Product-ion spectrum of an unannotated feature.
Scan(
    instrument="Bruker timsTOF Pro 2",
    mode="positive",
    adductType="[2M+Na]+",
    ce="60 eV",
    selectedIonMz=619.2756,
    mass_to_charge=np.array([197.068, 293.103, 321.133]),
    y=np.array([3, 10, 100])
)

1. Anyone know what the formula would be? C16H18N4O2
2. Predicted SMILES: O=C(NC1CCCc2cccnc21)c1cnn2c1OCCC2
